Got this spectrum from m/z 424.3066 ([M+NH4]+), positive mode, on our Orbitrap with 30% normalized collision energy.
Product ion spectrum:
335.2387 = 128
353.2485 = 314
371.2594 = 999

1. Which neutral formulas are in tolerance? C25H42S2 (0.0 ppm), C17H38N6O3S (+0.4 ppm), C17H35F5N4O (-0.8 ppm), C17H36ClFN8 (-1.9 ppm), C24H38O5 (+2.1 ppm); 16 CHNOPSFCl formulas within 5 ppm
2. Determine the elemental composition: C24H38O5
3. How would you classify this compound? Bile acids, alcohols and derivatives
4. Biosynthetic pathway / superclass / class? Terpenoids; Steroids; Cholane steroids
5. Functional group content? carboxylic acid; ketone; alcohol; steroid-type tetracycle
6. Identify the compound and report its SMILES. CC(CCC(=O)O)C1CCC2C3C(O)CC4CC(=O)CCC4(C)C3CC(O)C12C
7. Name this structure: 7 alpha,12alpha-Dihydroxy-3-ketocholanic acid
8. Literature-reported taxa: Pimelobacter simplex
